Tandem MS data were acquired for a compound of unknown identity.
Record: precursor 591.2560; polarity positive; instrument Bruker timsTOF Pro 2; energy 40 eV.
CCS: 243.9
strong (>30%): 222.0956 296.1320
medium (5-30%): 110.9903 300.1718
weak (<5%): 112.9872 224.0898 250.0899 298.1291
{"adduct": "[2M+H]+", "neutral_mass": "295.1242", "precursor_ion": "C30H43N2O6S2+", "fragments": "296.1320 C15H22NO3S+; 222.0956 C12H16NOS+; 110.9903 C5H3OS+", "formula": "C15H21NO3S", "rdbe": "6", "groups": "ester, amide, pyrrolidine, thiophene", "smiles": "CCOC(=O)C1(C(C)C)CCN(C(=O)c2ccsc2)C1"}
